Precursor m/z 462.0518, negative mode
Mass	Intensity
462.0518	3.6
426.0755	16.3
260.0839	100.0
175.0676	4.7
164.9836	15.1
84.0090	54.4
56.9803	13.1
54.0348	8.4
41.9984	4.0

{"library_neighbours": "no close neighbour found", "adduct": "[M+Cl]-", "formula": "C21H18FN3O2S2", "diagnostic_ions": "41.9984 = cyanate", "smiles": "Cn1nc(-c2ccc(F)cc2)cc1C(=O)NCC(O)c1ccc(-c2cccs2)s1", "instrument": "Orbitrap ID-X, MSn scans merged into one pseudo-MS2", "collision_energy": "merged NCE 15/20/40/60"}
